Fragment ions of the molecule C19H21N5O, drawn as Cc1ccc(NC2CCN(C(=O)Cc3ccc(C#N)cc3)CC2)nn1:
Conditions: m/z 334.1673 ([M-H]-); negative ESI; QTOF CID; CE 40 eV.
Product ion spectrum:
Big peaks [>30%] at m/z 191.1305 [C10H15N4-],108.0571 [C5H6N3-],142.0301 [C9H4NO-].
Mid-size peaks [5-30%] at m/z 134.0722 [C7H8N3-].
CCS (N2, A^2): 186.3
